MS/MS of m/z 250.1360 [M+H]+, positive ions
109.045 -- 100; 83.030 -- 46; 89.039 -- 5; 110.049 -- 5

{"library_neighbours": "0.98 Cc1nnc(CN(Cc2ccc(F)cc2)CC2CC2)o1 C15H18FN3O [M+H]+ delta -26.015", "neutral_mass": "249.1277", "formula": "C13H16FN3O", "precursor_ion": "C13H17FN3O+", "diagnostic_ions": "109.045 = fluorobenzyl", "rdbe": "7", "smiles": "CC(C)(C)c1nnc(NCc2ccc(F)cc2)o1", "instrument": "Bruker timsTOF Pro 2", "collision_energy": "60 eV"}
